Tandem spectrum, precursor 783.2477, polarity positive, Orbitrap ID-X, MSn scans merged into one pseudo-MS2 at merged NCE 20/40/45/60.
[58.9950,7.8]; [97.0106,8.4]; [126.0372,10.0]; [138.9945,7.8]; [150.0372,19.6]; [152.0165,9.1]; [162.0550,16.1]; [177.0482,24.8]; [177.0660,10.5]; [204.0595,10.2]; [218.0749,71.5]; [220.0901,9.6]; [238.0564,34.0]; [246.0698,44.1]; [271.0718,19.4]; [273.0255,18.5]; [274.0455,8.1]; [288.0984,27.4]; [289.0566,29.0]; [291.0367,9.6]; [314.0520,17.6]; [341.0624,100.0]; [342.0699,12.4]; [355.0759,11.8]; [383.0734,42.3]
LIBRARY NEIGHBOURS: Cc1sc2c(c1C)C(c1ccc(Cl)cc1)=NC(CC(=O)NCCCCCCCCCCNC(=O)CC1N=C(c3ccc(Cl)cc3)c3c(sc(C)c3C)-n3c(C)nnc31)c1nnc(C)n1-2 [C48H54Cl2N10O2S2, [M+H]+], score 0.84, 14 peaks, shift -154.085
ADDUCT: [M+H]+
FORMULA: C39H39ClN8O6S
SMILES: Cc1sc2c(c1C)C(c1ccc(Cl)cc1)=NC(CC(=O)NCCCCCC(=O)NCc1cccc3c1C(=O)N(C1CCC(=O)NC1=O)C3=O)c1nnc(C)n1-2
NAME: PROTAC BET Degrader-10
